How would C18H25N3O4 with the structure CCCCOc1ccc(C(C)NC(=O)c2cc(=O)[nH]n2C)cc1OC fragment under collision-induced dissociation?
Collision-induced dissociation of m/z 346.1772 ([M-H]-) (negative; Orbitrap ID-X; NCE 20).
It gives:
intense (>30%):
79.0296 / 97.0402 / 346.1772
faint (<5%):
64.0061 / 123.0446 / 248.1285
